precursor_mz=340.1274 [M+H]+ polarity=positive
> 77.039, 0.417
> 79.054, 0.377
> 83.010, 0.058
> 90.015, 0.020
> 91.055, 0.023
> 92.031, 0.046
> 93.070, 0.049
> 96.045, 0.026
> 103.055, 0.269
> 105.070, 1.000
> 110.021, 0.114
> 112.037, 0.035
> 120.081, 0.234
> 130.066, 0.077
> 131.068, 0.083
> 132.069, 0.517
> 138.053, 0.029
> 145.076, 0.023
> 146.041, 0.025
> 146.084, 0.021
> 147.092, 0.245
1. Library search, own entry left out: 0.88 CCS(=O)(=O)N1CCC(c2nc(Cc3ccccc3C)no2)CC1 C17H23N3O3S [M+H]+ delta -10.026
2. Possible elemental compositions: C8H18ClF4N7O (+1.1 ppm), C16H16F3N3O2 (+2.0 ppm), C14H21F3NO3P (-2.9 ppm), C13H17N5O6 (+6.6 ppm); 64 CHNOPSFCl formulas within 10 ppm
3. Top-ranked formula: C16H16F3N3O2
4. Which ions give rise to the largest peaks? 147.092 C9H11N2+, 110.021 C3H3F3N+, 105.070 C8H9+, 103.055 C8H7+, 93.070 C7H9+, 83.010 C2H2F3+, 79.054 C6H7+, 77.039 C6H5+
5. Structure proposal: Cc1ccc(Cc2noc(C3CC(=O)N(CC(F)(F)F)C3)n2)cc1
6. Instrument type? Bruker timsTOF Pro 2
7. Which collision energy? 60 eV
8. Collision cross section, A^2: 167.6
